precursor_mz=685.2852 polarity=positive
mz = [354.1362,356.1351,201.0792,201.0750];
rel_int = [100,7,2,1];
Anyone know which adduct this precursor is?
[2M+Na]+
Which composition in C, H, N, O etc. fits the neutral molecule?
C16H21N5OS
Assigned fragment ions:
354.1362 C16H21N5NaOS+
Translate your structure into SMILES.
c12nc(C)nn1CCCC2NC(=O)NCc1ccc(SC)cc1
MS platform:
Bruker timsTOF Pro 2
Which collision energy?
stepped 20/40/60 eV
CCS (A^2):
248.2
